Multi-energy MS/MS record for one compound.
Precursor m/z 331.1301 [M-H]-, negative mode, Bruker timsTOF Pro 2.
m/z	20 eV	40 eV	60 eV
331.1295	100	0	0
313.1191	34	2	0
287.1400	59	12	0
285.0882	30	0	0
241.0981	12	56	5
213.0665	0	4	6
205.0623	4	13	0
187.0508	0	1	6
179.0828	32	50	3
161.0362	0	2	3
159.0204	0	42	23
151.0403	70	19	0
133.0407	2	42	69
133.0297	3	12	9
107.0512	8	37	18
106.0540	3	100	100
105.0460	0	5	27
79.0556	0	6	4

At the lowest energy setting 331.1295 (C17H19N2O5-) is the base peak; at the highest, 106.0540 (C6H6N2-) is.
Q: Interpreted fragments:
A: 313.1191 C17H17N2O4-, 287.1400 C16H19N2O3-, 285.0882 C15H13N2O4-, 241.0981 C14H13N2O2-, 205.0623 C10H9N2O3-, 179.0828 C9H11N2O2-, 159.0204 C8H3N2O2-, 151.0403 C8H7O3-
Q: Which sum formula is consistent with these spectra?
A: C17H20N2O5
Q: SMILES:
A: CCOC(=O)Nc1ccc(NC(=O)C2CC=CCC2C(=O)O)cc1
Q: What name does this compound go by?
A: 6-({4-[(ethoxycarbonyl)amino]phenyl}carbamoyl)cyclohex-3-ene-1-carboxylic acid
